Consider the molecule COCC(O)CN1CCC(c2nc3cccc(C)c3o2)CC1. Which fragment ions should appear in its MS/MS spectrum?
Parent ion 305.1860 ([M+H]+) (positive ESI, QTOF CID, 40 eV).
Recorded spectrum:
96.082:99 C6H10N+
108.082:75 C7H10N+
122.097:98 C8H12N+
170.119:37 C9H16NO2+
174.092:26 C11H12NO+
186.092:100 C12H12NO+
200.108:28 C13H14NO+
229.134:53 C14H17N2O+
Collision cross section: 175.4
